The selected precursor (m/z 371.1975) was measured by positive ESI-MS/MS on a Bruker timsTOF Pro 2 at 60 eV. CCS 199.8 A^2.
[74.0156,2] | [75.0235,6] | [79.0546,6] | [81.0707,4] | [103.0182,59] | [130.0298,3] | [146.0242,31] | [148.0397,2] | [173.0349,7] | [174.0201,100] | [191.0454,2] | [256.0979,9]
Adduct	[M+H]+
Candidate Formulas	C19H31O5P (-1.9 ppm), C21H26N2O4 (+2.6 ppm), C11H24F6N6O (-3.7 ppm), C21H29ClF2O (+7.4 ppm); 59 CHNOPSFCl formulas within 10 ppm
Formula	C21H26N2O4
Smiles	O=C(NCCC1CCCO1)c1ccc2c(c1)C(=O)N(C1CCCCC1)C2=O
